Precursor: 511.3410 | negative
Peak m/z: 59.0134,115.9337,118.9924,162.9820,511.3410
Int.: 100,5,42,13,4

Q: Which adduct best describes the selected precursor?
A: [M-H]-
Q: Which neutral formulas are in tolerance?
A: C28H49F5S (+1.5 ppm), C27H49ClN4O3 (-2.0 ppm), C32H48O5 (-3.7 ppm); 47 CHNOPSFCl formulas within 5 ppm
Q: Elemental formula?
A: C32H48O5
Q: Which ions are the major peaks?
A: 59.0134 C2H3O2-
Q: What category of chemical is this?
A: Triterpenoids
Q: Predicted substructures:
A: carboxylic acid, ester, ketone
Q: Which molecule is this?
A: AKBA
Q: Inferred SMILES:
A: CC(=O)OC1CCC2(C)C(CCC3(C)C2C(=O)C=C2C4C(C)C(C)CCC4(C)CCC23C)C1(C)C(=O)O
Q: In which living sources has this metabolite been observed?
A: Boswellia sacra, Boswellia serrata, Boswellia papyrifera
Q: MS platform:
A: Orbitrap ID-X, MSn scans merged into one pseudo-MS2
Q: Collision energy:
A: merged NCE 15/20/40/60
